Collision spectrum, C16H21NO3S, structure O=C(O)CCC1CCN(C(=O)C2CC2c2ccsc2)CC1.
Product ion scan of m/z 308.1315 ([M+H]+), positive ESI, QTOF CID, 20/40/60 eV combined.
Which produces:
[77.0384, 10](C6H5+) [79.0542, 16](C6H7+) [95.0859, 10](C7H11+) [107.0496, 10](C7H7O+) [123.0267, 50](C7H7S+) [133.0113, 28](C8H5S+) [140.1071, 31](C8H14NO+) [151.0215, 82](C8H7OS+) [158.1180, 70](C8H16NO2+) [196.1342, 9](C11H18NO2+) [308.1320, 100](C16H22NO3S+)
CCS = 175.9
